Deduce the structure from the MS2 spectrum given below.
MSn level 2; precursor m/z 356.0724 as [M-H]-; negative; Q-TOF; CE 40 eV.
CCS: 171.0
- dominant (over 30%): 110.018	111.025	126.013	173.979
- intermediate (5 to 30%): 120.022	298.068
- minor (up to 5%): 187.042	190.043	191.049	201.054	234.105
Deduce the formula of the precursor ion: C14H15FN3O5S-. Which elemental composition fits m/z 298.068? C12H13FN3O3S-. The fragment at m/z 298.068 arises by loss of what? C2H2O2. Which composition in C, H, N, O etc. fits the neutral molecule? C14H16FN3O5S. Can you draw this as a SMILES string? CC(C)n1ccc(NS(=O)(=O)c2ccc(OCC(=O)O)c(F)c2)n1.
